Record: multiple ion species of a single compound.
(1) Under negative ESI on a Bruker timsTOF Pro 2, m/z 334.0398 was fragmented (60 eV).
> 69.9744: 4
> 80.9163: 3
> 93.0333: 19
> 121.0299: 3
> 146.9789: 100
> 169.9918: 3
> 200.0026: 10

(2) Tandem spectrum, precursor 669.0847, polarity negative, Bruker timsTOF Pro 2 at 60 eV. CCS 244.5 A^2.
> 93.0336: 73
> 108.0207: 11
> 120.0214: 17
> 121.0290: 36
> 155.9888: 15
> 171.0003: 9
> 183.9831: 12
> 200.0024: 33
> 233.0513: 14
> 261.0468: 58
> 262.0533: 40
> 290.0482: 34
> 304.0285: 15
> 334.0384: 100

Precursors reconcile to 335.0471 from 334.0398 as [M-H]-; 335.0460 from 669.0847 as [2M-H]-.
Assigned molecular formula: C15H13NO6S
Q: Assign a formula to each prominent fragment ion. from the [M-H]- precursor, 200.0026 C7H6NO4S-, 169.9918 C6H4NO3S-, 146.9789 C7HNOS-, 121.0299 C7H5O2-, 93.0333 C6H5O-
SMILES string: O=C(O)c1cccc(CNS(=O)(=O)c2ccc3c(c2)OCO3)c1
